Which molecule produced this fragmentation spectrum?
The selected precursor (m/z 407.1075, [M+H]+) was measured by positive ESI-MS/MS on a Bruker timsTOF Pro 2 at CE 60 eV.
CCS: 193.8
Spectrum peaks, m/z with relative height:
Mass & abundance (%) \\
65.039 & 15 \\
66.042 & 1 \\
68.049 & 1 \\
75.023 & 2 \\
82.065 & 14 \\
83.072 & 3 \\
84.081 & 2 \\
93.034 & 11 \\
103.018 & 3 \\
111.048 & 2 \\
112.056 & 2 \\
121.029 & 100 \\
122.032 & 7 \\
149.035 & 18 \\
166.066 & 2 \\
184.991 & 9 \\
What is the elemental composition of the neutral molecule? C19H19FN2O5S
Record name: 4-({4-[(4-fluorophenyl)carbamoyl]piperidin-1-yl}sulfonyl)benzoic acid
Can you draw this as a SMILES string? O=C(O)c1ccc(S(=O)(=O)N2CCC(C(=O)Nc3ccc(F)cc3)CC2)cc1
